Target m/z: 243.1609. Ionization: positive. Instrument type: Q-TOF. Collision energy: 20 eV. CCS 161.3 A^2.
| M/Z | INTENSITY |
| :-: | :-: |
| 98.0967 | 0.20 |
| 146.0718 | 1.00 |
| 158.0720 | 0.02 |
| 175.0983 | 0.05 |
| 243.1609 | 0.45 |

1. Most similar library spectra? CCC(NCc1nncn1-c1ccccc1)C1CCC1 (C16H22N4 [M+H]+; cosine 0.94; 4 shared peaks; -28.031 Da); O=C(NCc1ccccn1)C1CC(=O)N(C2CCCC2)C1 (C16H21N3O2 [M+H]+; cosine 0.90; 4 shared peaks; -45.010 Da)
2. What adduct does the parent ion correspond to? [M+H-CH3OH]+
3. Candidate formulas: C15H22N4O (+1.7 ppm), C10H22F4N4 (+6.5 ppm), C8H19FN10 (+7.4 ppm); 8 CHNOPSFCl formulas within 10 ppm
4. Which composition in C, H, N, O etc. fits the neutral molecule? C15H22N4O
5. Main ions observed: 175.0983 C9H11N4+; 146.0718 C8H8N3+; 98.0967 C6H12N+
6. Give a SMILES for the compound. CCC(C)(CNCc1nncn1-c1ccccc1)OC
